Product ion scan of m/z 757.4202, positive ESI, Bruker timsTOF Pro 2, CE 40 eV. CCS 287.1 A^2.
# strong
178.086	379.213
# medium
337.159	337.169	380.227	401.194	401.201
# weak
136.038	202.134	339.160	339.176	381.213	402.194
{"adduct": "[2M+H]+", "neutral_mass": "378.2056", "formula": "C22H26N4O2", "precursor_ion": "C44H53N8O4+", "smiles": "c1(C(=O)N2CCC(c3c[nH]c4ncccc34)CC2)ccc(C)nc1OCCC", "name": "6-methyl-2-propoxy-3-(4-{1H-pyrrolo[2,3-b]pyridin-3-yl}piperidine-1-carbonyl)pyridine"}
